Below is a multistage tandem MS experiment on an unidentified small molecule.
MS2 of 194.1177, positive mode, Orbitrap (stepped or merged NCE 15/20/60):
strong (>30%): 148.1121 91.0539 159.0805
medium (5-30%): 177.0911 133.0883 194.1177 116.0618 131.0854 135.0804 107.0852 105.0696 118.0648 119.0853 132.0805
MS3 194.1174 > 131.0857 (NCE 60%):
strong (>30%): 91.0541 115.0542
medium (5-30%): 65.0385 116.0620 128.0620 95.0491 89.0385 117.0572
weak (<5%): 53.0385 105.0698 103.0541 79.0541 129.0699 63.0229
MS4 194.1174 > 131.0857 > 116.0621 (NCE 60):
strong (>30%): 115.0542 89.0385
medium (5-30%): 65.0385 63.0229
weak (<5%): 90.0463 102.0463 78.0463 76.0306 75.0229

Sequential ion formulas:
C11H16NO2+ -(CH5NO2)-> C10H11+ -(CH3)-> C9H8+
1. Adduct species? [M+H]+
2. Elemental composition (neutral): C11H15NO2
3. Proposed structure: OC(=O)C(N)Cc1ccc(C)c(C)c1
